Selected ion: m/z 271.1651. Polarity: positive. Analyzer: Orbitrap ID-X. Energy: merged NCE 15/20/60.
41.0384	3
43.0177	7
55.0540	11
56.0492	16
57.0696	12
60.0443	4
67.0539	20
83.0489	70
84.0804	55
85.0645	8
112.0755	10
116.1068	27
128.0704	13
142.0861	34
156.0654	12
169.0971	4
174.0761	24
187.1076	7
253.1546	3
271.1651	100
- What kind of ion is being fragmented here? [M+H]+
- What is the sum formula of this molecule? C13H22N2O4
- What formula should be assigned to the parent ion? C13H23N2O4+
- Label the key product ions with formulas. 142.0861 C7H12NO2+; 128.0704 C6H10NO2+; 116.1068 C6H14NO+; 84.0804 C5H10N+; 83.0489 C5H7O+; 67.0539 C5H7+; 57.0696 C4H9+; 56.0492 C3H6N+
- Structure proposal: CN(C(=O)N1CCCC(C(=O)O)C1)C1CCOCC1
